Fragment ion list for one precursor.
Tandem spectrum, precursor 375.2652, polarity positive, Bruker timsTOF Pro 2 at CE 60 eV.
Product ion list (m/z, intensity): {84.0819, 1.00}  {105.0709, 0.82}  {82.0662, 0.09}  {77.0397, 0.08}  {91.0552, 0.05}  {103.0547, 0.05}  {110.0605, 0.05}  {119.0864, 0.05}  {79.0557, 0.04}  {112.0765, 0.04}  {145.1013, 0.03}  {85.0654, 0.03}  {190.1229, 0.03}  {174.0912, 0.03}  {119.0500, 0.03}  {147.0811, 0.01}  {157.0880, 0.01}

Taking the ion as [M+H]+, the neutral mass is 375.2652 - 1.0073 = 374.2579 Da.
formula_candidates=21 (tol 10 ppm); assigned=C22H34N2O3; error=+2.6 ppm; rdbe=7
Working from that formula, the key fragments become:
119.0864 C9H11+, loss of C13H24N2O3
110.0605 C6H8NO+, loss of C16H27NO2
105.0709 C8H9+, loss of C14H26N2O3
91.0552 C7H7+, loss of C15H28N2O3
84.0819 C5H10N+, loss of C17H25NO3; tetrahydropyridinium (piperidine type)
82.0662 C5H8N+, loss of C17H27NO3
77.0397 C6H5+, loss of C16H30N2O3; phenyl
Explained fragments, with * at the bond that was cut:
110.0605 *C(=O)N1CCC(*)CC1
91.0552 *c1cccc(C)c1
84.0819 *C1CCN(*)CC1
82.0662 *C1CCN(*)CC1
With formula C22H34N2O3, the structure that explains the spectrum is Cc1cccc(C(C)(C)CNC(=O)N2CCC(OCC3CCCO3)CC2)c1.
